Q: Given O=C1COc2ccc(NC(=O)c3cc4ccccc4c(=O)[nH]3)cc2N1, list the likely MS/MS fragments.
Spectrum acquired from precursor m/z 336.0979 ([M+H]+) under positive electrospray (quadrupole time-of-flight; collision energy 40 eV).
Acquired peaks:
| No. | ProductMz | Abund | label |
| ----- | ----- | ----- | ----- |
| 1 | 89.039 | 11 | C7H5+ |
| 2 | 117.034 | 4 | C8H5O+ |
| 3 | 144.045 | 100 | C9H6NO+ |
| 4 | 172.040 | 7 | C10H6NO2+ |
CCS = 183.0
